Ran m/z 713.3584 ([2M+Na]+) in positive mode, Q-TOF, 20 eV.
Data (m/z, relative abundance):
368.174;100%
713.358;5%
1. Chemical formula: C22H23N3O
2. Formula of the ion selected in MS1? C44H46N6NaO2+
3. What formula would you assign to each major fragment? 368.174 C22H23N3NaO+
